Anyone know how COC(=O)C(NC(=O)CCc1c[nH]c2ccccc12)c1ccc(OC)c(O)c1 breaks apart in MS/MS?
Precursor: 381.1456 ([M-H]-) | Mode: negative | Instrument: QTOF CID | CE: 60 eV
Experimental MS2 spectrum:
# s (above 30% of base peak)
134.0251 / 136.0397
# m (5-30%)
119.0129 / 135.0330 / 142.0657 [C10H8N-] / 147.0070 / 204.0302 [C10H6NO4-] / 205.0383
Collision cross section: 208.5
